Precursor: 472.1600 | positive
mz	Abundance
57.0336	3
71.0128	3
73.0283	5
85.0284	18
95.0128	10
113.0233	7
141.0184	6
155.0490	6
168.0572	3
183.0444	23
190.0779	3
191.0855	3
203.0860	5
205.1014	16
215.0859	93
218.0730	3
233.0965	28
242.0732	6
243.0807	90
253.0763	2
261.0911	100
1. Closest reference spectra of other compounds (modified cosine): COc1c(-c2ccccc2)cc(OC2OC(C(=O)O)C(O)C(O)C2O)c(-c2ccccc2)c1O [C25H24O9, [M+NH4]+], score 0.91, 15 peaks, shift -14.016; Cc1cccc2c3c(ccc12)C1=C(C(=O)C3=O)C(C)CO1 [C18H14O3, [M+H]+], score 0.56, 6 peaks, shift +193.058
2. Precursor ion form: [M+NH4]+
3. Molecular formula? C24H22O9
4. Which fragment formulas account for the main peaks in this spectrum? 261.0911 C18H13O2+; 243.0807 C18H11O+; 215.0859 C17H11+
5. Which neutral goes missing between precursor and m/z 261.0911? C6H13NO7
6. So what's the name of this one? Echoside C
7. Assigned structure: O=C(O)C1OC(Oc2c(-c3ccccc3)cc(O)c(-c3ccccc3)c2O)C(O)C(O)C1O
8. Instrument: Orbitrap ID-X
9. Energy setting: NCE 60%
